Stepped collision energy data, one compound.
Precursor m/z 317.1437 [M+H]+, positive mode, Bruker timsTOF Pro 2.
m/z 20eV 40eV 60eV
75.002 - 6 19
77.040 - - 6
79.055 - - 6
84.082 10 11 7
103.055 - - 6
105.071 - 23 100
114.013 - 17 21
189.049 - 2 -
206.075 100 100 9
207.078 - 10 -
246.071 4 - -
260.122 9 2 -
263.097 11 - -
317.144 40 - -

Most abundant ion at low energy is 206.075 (C10H12N3S+); at high energy it is 105.071 (C8H9+).
- Assigned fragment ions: 263.097 C12H15N4OS+, 206.075 C10H12N3S+, 114.013 C3H4N3S+, 105.071 C8H9+, 84.082 C5H10N+
- State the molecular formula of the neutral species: C16H20N4OS
- SMILES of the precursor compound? c1cc(Cc2nnc(NC(=O)CNCC3CC3)s2)ccc1C
